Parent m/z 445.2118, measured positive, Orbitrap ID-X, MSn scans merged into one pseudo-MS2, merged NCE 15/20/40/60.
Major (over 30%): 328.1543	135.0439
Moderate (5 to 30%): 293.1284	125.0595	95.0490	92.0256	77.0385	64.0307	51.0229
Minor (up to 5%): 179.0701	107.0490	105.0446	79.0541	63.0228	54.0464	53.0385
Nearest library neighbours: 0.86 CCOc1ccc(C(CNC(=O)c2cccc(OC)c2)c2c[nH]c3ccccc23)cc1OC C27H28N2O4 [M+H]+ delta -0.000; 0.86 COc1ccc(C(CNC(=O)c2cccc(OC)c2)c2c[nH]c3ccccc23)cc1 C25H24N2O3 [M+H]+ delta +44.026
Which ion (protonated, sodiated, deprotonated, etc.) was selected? [M+H]+
What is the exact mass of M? 444.2049
Candidate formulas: C17H26F2N8O4 (0.0 ppm), C24H32ClF3O2 (+0.5 ppm), C27H28N2O4 (-0.9 ppm), C17H29FN8O3S (-5.0 ppm); 80 CHNOPSFCl formulas within 5 ppm
Neutral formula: C27H28N2O4
Which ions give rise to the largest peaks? 328.1543 C19H22NO4+, 135.0439 C8H7O2+, 77.0385 C6H5+
Indicative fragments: 135.0439 = methylenedioxybenzyl or methoxybenzoyl; 77.0385 = phenyl
What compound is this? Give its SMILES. c1(C(CNC(=O)c2ccc(OC)cc2)c2ccc(OCC)c(OC)c2)c[nH]c2ccccc12
